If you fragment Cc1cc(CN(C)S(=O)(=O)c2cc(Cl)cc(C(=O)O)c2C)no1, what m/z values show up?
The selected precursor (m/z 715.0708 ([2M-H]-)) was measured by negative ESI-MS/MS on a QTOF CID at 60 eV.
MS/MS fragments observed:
- [82.0312] 6
- [125.0168] 15
- [164.0265] 15
- [188.9781] 100
- [189.0321] 5
- [189.0347] 18
- [218.0014] 3
- [218.0042] 6
CCS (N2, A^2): 244.0
